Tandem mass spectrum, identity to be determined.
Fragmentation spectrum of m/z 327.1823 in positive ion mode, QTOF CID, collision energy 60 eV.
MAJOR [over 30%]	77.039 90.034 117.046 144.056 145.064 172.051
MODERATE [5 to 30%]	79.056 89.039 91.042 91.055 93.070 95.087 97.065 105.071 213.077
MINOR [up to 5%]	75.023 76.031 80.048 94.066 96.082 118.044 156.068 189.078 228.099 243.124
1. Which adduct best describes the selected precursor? [M+H]+
2. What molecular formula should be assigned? C18H22N4O2
3. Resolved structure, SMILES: CC1(C)C(NC(=O)c2cccc(-n3cncn3)c2)C2CCCOC21
4. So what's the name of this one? N-{8,8-dimethyl-2-oxabicyclo[4.2.0]octan-7-yl}-3-(1H-1,2,4-triazol-1-yl)benzamide
